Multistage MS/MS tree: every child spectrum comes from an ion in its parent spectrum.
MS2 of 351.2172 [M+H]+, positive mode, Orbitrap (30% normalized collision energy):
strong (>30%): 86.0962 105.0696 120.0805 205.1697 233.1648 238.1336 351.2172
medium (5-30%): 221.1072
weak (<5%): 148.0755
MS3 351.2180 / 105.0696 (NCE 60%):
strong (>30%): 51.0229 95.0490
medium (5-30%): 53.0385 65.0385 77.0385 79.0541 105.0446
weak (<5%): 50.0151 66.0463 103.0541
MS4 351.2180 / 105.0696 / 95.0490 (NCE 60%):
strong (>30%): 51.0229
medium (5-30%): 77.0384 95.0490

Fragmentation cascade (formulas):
C21H27N4O+, minus C13H18N4O gives C8H9+
- Based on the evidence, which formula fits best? C21H26N4O
- What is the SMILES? CC(C)(C)C(N)C(=O)NCc1cccc(Cn2cnc3ccccc32)c1
